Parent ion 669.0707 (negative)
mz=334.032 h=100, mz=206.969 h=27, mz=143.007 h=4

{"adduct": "[2M-H]-", "formula": "C13H15ClFNO4S", "precursor_ion": "C26H29Cl2F2N2O8S2-", "fragments": "334.032 C13H14ClFNO4S-, 206.969 C7H5ClFO2S-, 143.007 C7H5ClF-", "groups": "carboxylic acid, sulfonamide, benzene ring, piperidine, aryl fluoride, aryl chloride", "smiles": "Cc1cc(S(=O)(=O)N2CCCCC2C(=O)O)c(Cl)cc1F", "name": "1-(2-chloro-4-fluoro-5-methylbenzenesulfonyl)piperidine-2-carboxylic acid", "instrument": "Bruker timsTOF Pro 2", "collision_energy": "40 eV", "ccs": "231.8"}
